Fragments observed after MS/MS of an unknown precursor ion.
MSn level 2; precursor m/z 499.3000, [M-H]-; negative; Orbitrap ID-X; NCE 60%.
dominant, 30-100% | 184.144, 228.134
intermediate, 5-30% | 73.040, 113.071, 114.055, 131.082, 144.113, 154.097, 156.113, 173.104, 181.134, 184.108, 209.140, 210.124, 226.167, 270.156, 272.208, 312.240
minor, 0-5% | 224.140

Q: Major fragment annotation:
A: 270.156 C11H20N5O3-, 184.108 C8H14N3O2-, 173.104 C6H13N4O2-, 113.071 C5H9N2O-, 73.040 C2H5N2O-
Q: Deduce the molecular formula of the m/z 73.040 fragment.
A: C2H5N2O-
Q: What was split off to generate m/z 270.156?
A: C10H19N3O3
Q: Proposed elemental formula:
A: C21H40N8O6
Q: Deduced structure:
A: CC(O)C(N)C(=O)NC(CCCCN)C(=O)N1CCCC1C(=O)NC(CCCN=C(N)N)C(=O)O
Q: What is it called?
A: Tuftsin
